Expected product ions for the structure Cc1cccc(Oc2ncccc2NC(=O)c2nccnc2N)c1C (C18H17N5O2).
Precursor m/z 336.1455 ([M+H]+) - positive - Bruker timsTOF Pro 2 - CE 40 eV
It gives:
mz=67.029; ab=0.083
mz=81.045; ab=0.024
mz=94.040; ab=1.000
mz=105.070; ab=0.052
mz=109.040; ab=0.027
mz=122.035; ab=0.105
mz=214.072; ab=0.059
mz=215.119; ab=0.545
mz=241.098; ab=0.099
mz=318.136; ab=0.133
CCS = 182.0
